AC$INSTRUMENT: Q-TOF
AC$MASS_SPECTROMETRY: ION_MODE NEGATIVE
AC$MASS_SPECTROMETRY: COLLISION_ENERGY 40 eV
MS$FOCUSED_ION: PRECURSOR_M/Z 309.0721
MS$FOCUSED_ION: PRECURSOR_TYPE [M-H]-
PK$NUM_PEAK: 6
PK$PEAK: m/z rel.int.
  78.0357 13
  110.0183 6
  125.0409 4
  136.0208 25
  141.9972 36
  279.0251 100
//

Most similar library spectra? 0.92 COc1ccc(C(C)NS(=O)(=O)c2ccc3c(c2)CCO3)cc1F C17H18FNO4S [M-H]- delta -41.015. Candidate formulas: C12H9F3N6O (+1.2 ppm), C14H15FN2O3S (+2.0 ppm), C11H19ClF4OS (+4.0 ppm), C8H17F3N2O5S (-5.3 ppm); 66 CHNOPSFCl formulas within 10 ppm. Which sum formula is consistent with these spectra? C14H15FN2O3S. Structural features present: methoxy; sulfonamide; benzene ring; pyridine; aryl fluoride. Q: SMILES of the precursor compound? COc1ccc(C(C)NS(=O)(=O)c2cccnc2)cc1F.
